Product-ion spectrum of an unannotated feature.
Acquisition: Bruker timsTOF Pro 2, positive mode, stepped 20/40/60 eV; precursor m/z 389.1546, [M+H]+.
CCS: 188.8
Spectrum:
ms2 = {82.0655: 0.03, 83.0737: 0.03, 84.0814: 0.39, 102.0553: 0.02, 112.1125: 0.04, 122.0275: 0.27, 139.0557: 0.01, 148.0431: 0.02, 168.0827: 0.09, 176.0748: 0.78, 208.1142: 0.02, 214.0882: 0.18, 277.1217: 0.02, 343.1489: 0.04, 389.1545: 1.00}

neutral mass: 388.1468
fragments: 176.0748 C7H14NO2S+; 122.0275 C3H8NO2S+; 84.0814 C5H10N+
formula: C17H25FN2O5S
rdbe: 6
smiles: CCS(=O)(=O)N1CCC(N(CCOc2ccccc2F)CC(=O)O)CC1
